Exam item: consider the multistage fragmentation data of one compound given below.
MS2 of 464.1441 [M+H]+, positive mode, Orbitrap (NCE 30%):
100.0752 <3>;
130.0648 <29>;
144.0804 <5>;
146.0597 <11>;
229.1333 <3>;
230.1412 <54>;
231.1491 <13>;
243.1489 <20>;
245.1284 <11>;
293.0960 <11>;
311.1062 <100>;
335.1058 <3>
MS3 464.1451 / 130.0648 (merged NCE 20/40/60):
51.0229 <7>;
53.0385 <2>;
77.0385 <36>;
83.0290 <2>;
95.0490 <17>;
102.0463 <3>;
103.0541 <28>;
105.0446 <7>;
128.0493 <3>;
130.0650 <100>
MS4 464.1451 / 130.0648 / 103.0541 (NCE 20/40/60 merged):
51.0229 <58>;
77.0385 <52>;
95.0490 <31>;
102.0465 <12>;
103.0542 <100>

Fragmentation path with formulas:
C22H24F2N3O4S+, minus C13H16F2N2O4S gives C9H8N+, minus CHN gives C8H7+
formula	C22H23F2N3O4S
smiles	CCN(CC)C(=O)Cn1cc(S(=O)(=O)CC(=O)Nc2ccc(F)cc2F)c2ccccc21
